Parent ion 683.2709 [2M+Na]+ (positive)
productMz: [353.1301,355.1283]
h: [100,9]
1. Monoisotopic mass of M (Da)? 330.1402
2. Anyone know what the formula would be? C18H22N2O2S
3. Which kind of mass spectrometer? Bruker timsTOF Pro 2
4. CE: 40 eV
5. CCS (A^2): 244.9
